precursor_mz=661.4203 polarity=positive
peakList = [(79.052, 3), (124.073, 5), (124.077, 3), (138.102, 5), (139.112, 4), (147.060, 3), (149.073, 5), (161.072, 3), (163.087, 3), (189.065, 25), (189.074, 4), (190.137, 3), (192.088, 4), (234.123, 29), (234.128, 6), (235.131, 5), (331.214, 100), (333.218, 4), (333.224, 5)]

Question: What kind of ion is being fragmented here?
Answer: [2M+H]+
Question: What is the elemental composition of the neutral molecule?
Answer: C18H26N4O2
Question: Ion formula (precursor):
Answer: C36H53N8O4+
Question: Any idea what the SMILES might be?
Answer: CCN1C(=O)CCC(C(=O)N2CC=C(C)CC2)C1c1ccnn1C
Question: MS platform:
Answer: Bruker timsTOF Pro 2
Question: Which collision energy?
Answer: 20/40/60 eV combined
Question: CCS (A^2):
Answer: 275.8
